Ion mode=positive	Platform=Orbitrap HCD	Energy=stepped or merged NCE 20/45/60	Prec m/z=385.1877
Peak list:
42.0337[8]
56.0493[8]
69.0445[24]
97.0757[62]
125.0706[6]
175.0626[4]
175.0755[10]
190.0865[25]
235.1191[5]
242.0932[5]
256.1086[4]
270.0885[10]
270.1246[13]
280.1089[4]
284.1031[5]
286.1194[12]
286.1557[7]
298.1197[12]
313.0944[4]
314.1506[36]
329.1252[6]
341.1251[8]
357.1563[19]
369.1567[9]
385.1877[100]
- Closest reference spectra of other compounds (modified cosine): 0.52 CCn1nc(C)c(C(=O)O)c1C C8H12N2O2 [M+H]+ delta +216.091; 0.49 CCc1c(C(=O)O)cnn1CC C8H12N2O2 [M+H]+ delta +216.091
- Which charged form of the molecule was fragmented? [M+H]+
- Formulas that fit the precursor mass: C20H24N4O4 (+1.7 ppm), C16H31F2N2O2PS (-2.0 ppm), C19H29ClN2O4 (-3.0 ppm), C15H25ClN8O2 (+4.0 ppm), C11H29N8O3PS (-4.3 ppm); 39 CHNOPSFCl formulas within 5 ppm
- Formula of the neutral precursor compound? C20H24N4O4
- Peak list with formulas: 369.1567 C19H21N4O4+; 357.1563 C18H21N4O4+; 341.1251 C17H17N4O4+
- Determine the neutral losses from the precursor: C2H4 (ethylene) to 357.1563
- Class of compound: Purines and purine derivatives
- Structure, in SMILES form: CCn1c(=O)c2c(nc(C=Cc3ccc(OC)c(OC)c3)n2C)n(CC)c1=O
- Exam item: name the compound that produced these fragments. Istradefylline
